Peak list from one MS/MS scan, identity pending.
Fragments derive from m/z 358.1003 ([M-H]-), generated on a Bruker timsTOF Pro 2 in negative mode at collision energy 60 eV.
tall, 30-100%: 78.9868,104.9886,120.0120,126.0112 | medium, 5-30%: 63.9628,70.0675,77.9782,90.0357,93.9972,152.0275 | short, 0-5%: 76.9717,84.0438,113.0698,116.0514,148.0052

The [M-H]- assignment implies a neutral mass of 358.1003 + 1.0073 = 359.1076 Da.
Considering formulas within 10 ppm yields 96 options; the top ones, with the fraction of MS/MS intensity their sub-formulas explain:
C10H19F2N5O5S +0.2 ppm, 100%
C15H22ClN3O3S +1.5 ppm, 100%
C13H21N5O3S2 -2.8 ppm, 100%
In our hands C15H22ClN3O3S and C13H21N5O3S2 covered the product ions equally; we went with C15H22ClN3O3S (+1.5 ppm, RDBE 6).
Peak-by-peak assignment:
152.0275 C8H7ClN-, loss of C7H14N2O3S
126.0112 C6H5ClN-, loss of C9H16N2O3S
120.0120 C3H6NO2S-, loss of C12H15ClN2O
104.9886 C2H3NO2S-, loss of C13H18ClN2O
90.0357 C6H4N-, loss of C9H17ClN2O3S
78.9868 CH3O2S-, loss of C14H18ClN3O
77.9782 CH2O2S-, loss of C14H19ClN3O
70.0675 C4H8N-, loss of C11H13ClN2O3S
63.9628 O2S-, loss of C15H21ClN3O
Substructure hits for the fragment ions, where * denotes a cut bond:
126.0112 *N(*)c1ccccc1Cl
120.0120 *C(C)NS(C)(=O)=O
78.9868 *S(C)(=O)=O
77.9782 *S(C)(=O)=O
Answer: C15H22ClN3O3S, CC(NS(C)(=O)=O)C(=O)N1CCCN(c2ccccc2Cl)CC1
A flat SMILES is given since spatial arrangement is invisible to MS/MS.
